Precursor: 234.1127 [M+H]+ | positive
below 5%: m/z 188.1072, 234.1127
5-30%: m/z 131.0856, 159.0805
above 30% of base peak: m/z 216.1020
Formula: C13H15NO3
Fragments: 216.1020 C13H14NO2+, 188.1072 C12H14NO+, 159.0805 C11H11O+, 131.0856 C10H11+
Smiles: CN1CCC(Cc2ccccc2)(C(=O)O)C1=O
Name: 3-benzyl-1-methyl-2-oxopyrrolidine-3-carboxylic acid
Instrument: Orbitrap ID-X
Collision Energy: NCE 20%
